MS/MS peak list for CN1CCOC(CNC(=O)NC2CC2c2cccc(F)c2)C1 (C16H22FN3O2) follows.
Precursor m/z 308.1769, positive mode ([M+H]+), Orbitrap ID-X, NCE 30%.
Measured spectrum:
72.081	24	C4H10N+
88.076	31	C4H10NO+
112.076	130	C6H10NO+
114.091	194	C6H12NO+
131.118	313	C6H15N2O+
135.060	34	C9H8F+
152.087	44	C9H11FN+
157.097	999	C7H13N2O2+
